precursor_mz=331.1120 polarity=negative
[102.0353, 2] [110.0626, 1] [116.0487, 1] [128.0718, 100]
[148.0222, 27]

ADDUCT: [M-H]-
CANDIDATE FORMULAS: C17H20N2O3S (-0.6 ppm), C9H24N4O5S2 (+1.4 ppm), C11H25ClN2O5S (+6.0 ppm); 72 CHNOPSFCl formulas within 10 ppm
FORMULA: C17H20N2O3S
PRECURSOR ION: C17H19N2O3S-
NAME: (2R)-1-[4-(1,3-benzothiazol-2-yl)butanoyl]piperidine-2-carboxylic acid
SMILES: O=C(O)C1CCCCN1C(=O)CCCc1nc2ccccc2s1
INSTRUMENT: Bruker timsTOF Pro 2
COLLISION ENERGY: 60 eV
CCS: 251.2
